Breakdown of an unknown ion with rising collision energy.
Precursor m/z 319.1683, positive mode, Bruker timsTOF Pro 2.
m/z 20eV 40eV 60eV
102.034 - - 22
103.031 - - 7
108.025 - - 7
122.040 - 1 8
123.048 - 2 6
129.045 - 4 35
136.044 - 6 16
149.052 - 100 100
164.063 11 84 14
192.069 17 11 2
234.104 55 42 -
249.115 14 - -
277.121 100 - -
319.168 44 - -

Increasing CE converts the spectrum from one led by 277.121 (C12H14FN6O+) to one led by 149.052 (C8H6FN2+).
{"adduct": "[M+H]+", "fragments": "277.121 C12H14FN6O+, 192.069 C8H7FN5+, 149.052 C8H6FN2+, 136.044 C7H5FN2+, 102.034 C7H4N+", "formula": "C15H19FN6O", "smiles": "C1(NC(=O)CNc2ccc(-c3nnnn3C(C)C)c(F)c2)CC1"}
